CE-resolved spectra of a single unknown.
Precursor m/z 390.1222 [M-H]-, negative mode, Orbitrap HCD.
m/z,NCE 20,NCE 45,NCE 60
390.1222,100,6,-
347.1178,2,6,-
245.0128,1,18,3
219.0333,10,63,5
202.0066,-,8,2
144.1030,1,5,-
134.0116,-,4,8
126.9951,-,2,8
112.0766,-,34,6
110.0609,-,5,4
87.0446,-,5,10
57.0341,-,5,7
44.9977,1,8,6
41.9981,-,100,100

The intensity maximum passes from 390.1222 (C19H21ClN3O4-) at low energy to 41.9981 (CNO-) at high energy.
formula	C19H22ClN3O4
smiles	COCC1(O)CCN(C(=O)Nc2ccnc(Oc3ccccc3Cl)c2)CC1
